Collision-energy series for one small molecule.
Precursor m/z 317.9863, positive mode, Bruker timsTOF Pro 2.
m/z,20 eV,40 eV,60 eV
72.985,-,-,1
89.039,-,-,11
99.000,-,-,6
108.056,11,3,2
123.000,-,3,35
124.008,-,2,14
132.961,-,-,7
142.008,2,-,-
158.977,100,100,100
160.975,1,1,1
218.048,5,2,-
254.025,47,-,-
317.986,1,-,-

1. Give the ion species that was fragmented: [M+H]+
2. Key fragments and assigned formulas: 124.008 C7H5Cl+, 123.000 C7H4Cl+, 89.039 C7H5+
3. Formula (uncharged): C11H9Cl2N3O2S
4. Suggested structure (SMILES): O=S(=O)(Cc1ccc(Cl)cc1Cl)Nc1ncccn1
